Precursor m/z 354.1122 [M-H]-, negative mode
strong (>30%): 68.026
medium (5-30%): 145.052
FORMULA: C18H18ClN5O
FRAGMENTS: 145.052 C7H5N4-; 68.026 C2H2N3-
NAME: N-(3-chloro-2,6-diethylphenyl)-2-(1H-1,2,4-triazol-1-yl)pyridine-4-carboxamide
SMILES: CCc1ccc(Cl)c(CC)c1NC(=O)c1ccnc(-n2cncn2)c1
INSTRUMENT: Bruker timsTOF Pro 2
COLLISION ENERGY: 60 eV
CCS: 186.2
